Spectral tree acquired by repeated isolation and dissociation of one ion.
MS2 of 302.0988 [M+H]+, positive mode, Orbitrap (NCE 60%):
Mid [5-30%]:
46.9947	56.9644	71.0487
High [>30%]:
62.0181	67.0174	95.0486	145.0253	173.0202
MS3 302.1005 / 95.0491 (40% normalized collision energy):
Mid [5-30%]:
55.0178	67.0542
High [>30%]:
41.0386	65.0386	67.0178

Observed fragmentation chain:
C14H15F3NO3+, minus C8H8F3NO2 gives C6H7O+
formula: C14H14F3NO3
smiles: O=C(O)CC1(NC(=O)c2cccc(C(F)(F)F)c2)CCC1
